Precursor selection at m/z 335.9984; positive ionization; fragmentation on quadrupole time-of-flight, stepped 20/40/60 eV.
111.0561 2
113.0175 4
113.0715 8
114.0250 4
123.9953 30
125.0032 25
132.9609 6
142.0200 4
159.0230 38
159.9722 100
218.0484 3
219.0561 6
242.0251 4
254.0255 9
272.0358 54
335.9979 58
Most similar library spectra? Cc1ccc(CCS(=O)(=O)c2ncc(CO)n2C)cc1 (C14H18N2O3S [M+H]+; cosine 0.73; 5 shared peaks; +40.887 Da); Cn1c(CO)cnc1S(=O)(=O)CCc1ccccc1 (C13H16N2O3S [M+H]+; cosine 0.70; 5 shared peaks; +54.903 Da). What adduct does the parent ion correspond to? [M+H]+. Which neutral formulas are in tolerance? C10H3ClFN9S (+2.0 ppm), C11H11Cl2N3O3S (+3.9 ppm), C10H5N7O3S2 (+4.8 ppm), C7H6F5N5OS2 (-6.8 ppm), C8H7Cl2N7O4 (-7.6 ppm); 87 CHNOPSFCl formulas within 10 ppm. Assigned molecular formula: C11H11Cl2N3O3S. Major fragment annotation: 159.9722 C6H4Cl2N+, 159.0230 C5H7N2O2S+, 123.9953 C6H3ClN+, 114.0250 C4H6N2S+, 113.0715 C5H9N2O+. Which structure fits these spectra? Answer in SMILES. Cn1c(CO)cnc1S(=O)(=O)Cc1ncc(Cl)cc1Cl.
